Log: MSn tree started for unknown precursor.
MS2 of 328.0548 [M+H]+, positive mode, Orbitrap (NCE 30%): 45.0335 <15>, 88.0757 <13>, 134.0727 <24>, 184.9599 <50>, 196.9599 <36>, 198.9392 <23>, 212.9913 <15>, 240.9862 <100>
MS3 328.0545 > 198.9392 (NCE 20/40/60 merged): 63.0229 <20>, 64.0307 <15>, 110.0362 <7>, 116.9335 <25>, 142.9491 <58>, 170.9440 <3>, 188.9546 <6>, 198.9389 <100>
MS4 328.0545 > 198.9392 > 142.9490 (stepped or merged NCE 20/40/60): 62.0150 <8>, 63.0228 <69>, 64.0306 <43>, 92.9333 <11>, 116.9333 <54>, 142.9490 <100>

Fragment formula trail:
C14H19BrNO3+ -(C7H15NO)-> C7H4BrO2+ -(C2O2)-> C5H4Br+
Q: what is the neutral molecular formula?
C14H18BrNO3
SMILES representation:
CCCOc1ccc(Br)cc1C(=O)N1CCOCC1
